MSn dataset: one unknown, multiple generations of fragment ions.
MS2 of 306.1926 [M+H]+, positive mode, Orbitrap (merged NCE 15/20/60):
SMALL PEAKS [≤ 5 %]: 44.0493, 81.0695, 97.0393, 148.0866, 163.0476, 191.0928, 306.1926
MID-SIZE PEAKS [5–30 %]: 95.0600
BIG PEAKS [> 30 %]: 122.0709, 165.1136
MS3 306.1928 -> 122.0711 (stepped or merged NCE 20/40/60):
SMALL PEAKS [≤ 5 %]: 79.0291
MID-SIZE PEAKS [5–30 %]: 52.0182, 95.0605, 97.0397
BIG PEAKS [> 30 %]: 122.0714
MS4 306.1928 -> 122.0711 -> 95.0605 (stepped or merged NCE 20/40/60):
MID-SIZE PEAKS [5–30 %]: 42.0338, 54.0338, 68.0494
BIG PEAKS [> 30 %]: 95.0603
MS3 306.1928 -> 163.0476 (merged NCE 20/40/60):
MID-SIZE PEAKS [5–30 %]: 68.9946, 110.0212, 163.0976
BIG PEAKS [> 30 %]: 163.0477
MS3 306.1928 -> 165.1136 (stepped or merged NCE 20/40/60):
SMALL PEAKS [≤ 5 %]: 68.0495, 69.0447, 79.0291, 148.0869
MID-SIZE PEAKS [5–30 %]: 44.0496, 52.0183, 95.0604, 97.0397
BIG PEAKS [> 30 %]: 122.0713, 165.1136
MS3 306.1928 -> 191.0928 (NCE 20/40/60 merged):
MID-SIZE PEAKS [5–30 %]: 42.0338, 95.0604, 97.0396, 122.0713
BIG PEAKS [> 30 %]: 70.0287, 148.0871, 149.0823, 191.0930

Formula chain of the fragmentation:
C15H24N5O2+ -(C9H16N2O2)-> C6H8N3+ -(CHN)-> C5H7N2+
C15H24N5O2+ -(C7H11NO2)-> C8H13N4+
C15H24N5O2+ -(C6H13NO)-> C9H11N4O+
Question: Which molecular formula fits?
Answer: C15H23N5O2
Question: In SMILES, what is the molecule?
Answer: O=C(NC1CCC(O)CC1)N1CCN(c2cnccn2)CC1
